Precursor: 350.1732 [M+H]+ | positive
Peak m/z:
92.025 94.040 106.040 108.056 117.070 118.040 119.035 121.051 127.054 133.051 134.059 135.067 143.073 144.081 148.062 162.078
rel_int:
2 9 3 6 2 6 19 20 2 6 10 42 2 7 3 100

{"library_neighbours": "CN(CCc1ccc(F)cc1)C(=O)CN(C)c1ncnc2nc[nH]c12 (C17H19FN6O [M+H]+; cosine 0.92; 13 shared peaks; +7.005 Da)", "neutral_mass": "349.1651", "candidate_formulas": "C11H25F2N3O7 (-0.4 ppm), C20H22F3NO (+1.6 ppm), C18H19N7O (+2.3 ppm), C20H28ClNS (+8.1 ppm), C16H29Cl2N3O (-8.1 ppm); 49 CHNOPSFCl formulas within 10 ppm", "formula": "C18H19N7O", "precursor_ion": "C18H20N7O+", "rdbe": "13", "smiles": "CN(CC(=O)NCCc1c[nH]c2ccccc12)c1ncnc2nc[nH]c12", "name": "N-[2-(1H-indol-3-yl)ethyl]-2-[methyl(7H-purin-6-yl)amino]acetamide", "instrument": "Bruker timsTOF Pro 2", "collision_energy": "60 eV", "ccs": "176.3"}
